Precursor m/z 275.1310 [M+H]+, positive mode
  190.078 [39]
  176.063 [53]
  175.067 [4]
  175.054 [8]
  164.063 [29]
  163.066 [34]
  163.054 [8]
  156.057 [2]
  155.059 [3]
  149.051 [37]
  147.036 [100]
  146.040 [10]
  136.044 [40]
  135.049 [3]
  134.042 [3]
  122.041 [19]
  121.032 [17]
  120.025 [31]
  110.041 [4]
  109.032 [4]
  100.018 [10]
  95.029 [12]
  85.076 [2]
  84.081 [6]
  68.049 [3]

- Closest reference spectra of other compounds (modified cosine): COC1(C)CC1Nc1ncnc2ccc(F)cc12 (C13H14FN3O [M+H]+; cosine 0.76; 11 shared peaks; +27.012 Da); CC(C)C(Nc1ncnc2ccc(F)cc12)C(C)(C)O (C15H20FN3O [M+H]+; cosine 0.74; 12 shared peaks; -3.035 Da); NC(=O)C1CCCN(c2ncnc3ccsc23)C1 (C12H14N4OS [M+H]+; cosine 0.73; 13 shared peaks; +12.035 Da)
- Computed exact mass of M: 274.1230
- Which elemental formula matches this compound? C14H15FN4O
- Major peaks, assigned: 190.078 C10H9FN3+; 176.063 C9H7FN3+; 147.036 C8H4FN2+
- Name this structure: 4-(6-fluoroquinazolin-4-yl)-3-methyl-1,4-diazepan-2-one
- Which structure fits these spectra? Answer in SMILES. CC1C(=O)NCCCN1c1ncnc2ccc(F)cc12
- Instrument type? Bruker timsTOF Pro 2
- Which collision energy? 60 eV
- Collision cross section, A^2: 159.7
